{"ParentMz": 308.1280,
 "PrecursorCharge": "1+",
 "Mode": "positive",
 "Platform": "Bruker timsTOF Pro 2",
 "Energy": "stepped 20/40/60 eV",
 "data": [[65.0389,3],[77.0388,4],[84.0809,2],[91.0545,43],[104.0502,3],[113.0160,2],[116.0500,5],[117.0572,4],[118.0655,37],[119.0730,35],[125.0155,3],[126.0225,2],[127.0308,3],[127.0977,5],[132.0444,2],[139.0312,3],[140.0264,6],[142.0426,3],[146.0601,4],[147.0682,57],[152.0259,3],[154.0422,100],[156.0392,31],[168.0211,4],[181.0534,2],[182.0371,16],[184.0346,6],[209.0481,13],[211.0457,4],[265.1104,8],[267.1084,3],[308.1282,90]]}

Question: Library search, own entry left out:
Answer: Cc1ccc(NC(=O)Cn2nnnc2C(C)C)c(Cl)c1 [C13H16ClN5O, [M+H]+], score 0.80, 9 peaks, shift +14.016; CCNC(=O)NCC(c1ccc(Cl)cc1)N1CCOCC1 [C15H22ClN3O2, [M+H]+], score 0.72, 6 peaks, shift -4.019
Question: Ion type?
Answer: [M+H]+
Question: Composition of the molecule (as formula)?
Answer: C14H18ClN5O
Question: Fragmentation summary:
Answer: 182.0371 C9H9ClNO+, 154.0422 C8H9ClN+, 119.0730 C8H9N+, 118.0655 C8H8N+, 91.0545 C7H7+
Question: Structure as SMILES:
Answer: Cc1ccc(NC(=O)Cn2nnnc2C(C)(C)C)c(Cl)c1
Question: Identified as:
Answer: 2-(5-tert-butyl-1H-1,2,3,4-tetrazol-1-yl)-N-(2-chloro-4-methylphenyl)acetamide
